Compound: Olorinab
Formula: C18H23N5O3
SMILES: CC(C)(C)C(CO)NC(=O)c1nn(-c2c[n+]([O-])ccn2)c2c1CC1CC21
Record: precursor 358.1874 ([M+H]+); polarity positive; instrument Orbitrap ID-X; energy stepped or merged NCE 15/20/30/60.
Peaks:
55.0541 15 C4H7+
68.0367 10 C3H4N2+
100.1119 41 C6H14N+
118.0524 10 C7H6N2+
169.0636 13 C10H7N3+
170.0716 12 C10H8N3+
195.0667 74 C11H7N4+
196.0746 12
241.0728 16 C12H9N4O2+
258.0988 22 C12H12N5O2+
259.0830 73
358.1873 100 C18H24N5O3+
